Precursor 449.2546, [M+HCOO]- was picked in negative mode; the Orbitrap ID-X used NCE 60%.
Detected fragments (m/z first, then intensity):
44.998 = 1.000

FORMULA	C24H36O5
SMILES	CCC(C)C(=O)OC1CC(C)C=C2C=CC(C)C(CCC3CC(O)CC(=O)O3)C21
NAME	lovastatin
